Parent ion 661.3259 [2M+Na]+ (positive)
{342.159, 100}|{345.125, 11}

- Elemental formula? C17H22FN3O2
- Annotate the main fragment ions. 342.159 C17H22FN3NaO2+
- Instrument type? Bruker timsTOF Pro 2
- Energy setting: 20 eV
- CCS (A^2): 246.9
